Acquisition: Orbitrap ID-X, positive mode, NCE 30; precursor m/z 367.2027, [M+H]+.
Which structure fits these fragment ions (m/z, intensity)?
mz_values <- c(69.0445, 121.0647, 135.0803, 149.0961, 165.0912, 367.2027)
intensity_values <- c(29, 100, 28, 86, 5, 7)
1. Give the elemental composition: C22H26N2O3
2. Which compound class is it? Benzene and substituted derivatives / Benzylethers
3. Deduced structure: COc1ccc(CCCOC(Cn2ccnc2)c2ccc(OC)cc2)cc1
